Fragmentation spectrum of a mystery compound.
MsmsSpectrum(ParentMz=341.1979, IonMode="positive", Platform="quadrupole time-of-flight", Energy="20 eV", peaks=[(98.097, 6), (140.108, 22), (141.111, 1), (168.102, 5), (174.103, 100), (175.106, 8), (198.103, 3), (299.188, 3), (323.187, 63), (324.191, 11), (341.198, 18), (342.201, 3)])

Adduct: [M+H]+
Fragments: 323.187 C19H23N4O+; 174.103 C10H12N3+; 168.102 C9H14NO2+; 140.108 C8H14NO+; 98.097 C6H12N+
Neutral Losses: H2O (water) to 323.187
Formula: C19H24N4O2
Rdbe: 10
Smiles: CC(=O)NC1(C(=O)Nc2cc(C)n(-c3ccccc3)n2)CCCCC1
